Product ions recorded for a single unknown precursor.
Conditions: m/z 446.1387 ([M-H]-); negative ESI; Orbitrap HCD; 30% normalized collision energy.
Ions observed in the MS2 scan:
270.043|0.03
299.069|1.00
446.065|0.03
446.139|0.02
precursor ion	C24H21ClN5O2-
fragments	299.069 C15H12ClN4O-
formula	C24H22ClN5O2
groups	urea, benzene ring, pyrazole, pyrimidine, aryl chloride
smiles	CCc1ccc(NC(=O)N2CCc3nc4cc(-c5ccccc5Cl)[nH]n4c(=O)c3C2)cc1
